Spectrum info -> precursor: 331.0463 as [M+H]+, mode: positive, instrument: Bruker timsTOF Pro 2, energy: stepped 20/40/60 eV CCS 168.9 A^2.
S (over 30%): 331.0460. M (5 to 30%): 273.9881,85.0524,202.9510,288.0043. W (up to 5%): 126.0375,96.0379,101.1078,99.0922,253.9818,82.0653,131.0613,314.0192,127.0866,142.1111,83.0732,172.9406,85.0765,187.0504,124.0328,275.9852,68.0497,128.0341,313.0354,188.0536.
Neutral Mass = 330.0379
Precursor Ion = C13H17BrFN2O2+
Fragments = 288.0043 C11H12BrFNO2+; 273.9881 C10H10BrFNO2+; 202.9510 C7H5BrFO+; 96.0379 C6H5F+; 85.0524 C4H7NO+
Formula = C13H16BrFN2O2
Rdbe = 6
Groups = amide, secondary amine, benzene ring, piperazine, aryl fluoride, aryl bromide
Smiles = O(CC(=O)N1CCNCC1C)c1ccc(Br)cc1F
